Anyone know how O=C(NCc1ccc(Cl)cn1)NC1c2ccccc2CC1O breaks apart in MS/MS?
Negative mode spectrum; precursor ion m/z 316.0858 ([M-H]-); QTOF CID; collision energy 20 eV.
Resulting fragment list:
abundant [30-100%]: 167.0021 [C7H4ClN2O-] 298.0753 [C16H13ClN3O-] 130.0666 [C9H8N-] 148.0773 [C9H10NO-] | less abundant [5-30%]: 174.0567 [C10H8NO2-] 139.0083 [C6H4ClN2-] | low abundance [0-5%]: 146.0620 [C9H8NO-] 316.0864 [C16H15ClN3O2-]
